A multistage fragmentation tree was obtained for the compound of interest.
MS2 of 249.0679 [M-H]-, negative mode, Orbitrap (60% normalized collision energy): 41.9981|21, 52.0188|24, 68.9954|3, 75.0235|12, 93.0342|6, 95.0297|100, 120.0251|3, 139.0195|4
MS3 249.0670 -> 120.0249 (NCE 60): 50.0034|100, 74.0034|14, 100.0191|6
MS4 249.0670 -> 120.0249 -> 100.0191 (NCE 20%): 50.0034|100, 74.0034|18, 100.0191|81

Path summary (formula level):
C12H10FN2O3- -(C5H7NO3)-> C7H3FN- -(FH)-> C7H2N-
Molecular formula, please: C12H11FN2O3
Best-matching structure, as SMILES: O=C(O)C1=NN(Cc2ccc(F)cc2)C(=O)CC1
